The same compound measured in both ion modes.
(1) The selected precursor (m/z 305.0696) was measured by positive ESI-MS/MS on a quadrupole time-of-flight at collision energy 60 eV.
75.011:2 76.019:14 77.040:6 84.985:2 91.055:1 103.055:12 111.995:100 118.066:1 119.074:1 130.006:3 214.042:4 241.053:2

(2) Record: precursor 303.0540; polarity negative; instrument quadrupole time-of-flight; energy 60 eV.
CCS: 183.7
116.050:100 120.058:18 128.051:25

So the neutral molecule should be 304.0623 from 305.0696 as [M+H]+, 304.0613 from 303.0540 as [M-H]-.
Formula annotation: C15H13ClN2O3. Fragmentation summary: from the [M+H]+ precursor, 111.995 C5H3ClN+; 103.055 C8H7+; 77.040 C6H5+; 76.019 C5H2N+. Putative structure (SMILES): O=C(NC(Cc1ccccc1)C(=O)O)c1cc(Cl)ccn1.
